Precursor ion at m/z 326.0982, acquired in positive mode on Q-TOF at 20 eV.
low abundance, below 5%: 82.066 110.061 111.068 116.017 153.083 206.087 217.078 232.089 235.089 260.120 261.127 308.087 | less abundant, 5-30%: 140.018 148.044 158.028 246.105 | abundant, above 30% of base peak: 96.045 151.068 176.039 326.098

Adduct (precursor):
[M+H]+
Mass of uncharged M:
325.0896
Assign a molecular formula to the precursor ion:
C14H17FN3O3S+
Peak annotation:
308.087 C14H15FN3O2S+; 261.127 C14H16FN3O+; 260.120 C14H15FN3O+; 232.089 C12H11FN3O+; 217.078 C12H10FN2O+; 151.068 C8H8FN2+; 148.044 C5H10NO2S+
Peak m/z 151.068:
C8H8FN2+
Which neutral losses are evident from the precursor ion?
H2O (water) to 308.087
Which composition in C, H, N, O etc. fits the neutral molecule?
C14H16FN3O3S
Equivalents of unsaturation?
8
Does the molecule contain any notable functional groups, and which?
secondary amine, benzene ring, aryl fluoride
Any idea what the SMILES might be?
c1(C)ccc(-c2noc(CC3CNCCS3(=O)=O)n2)c(F)c1
